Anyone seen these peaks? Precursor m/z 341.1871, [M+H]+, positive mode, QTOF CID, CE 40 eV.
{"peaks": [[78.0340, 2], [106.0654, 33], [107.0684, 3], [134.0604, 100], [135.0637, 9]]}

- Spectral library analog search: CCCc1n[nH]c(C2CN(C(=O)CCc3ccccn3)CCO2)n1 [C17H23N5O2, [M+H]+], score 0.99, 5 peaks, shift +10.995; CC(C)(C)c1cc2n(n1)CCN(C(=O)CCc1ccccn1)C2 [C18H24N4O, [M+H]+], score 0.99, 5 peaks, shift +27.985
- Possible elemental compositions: C15H27F3N2OS (+0.6 ppm), C20H24N2O3 (+3.3 ppm), C14H29ClN2O5 (+9.8 ppm); 41 CHNOPSFCl formulas within 10 ppm
- Formula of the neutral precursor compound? C20H24N2O3
- Anyone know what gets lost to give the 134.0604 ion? C12H17NO2
- Please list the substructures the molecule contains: amide, methoxy, benzene ring, pyridine
- Give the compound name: 1-(7,8-dimethoxy-2,3,4,5-tetrahydro-1H-3-benzazepin-3-yl)-3-(pyridin-2-yl)propan-1-one
- Inferred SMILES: COc1cc2c(cc1OC)CCN(C(=O)CCc1ccccn1)CC2
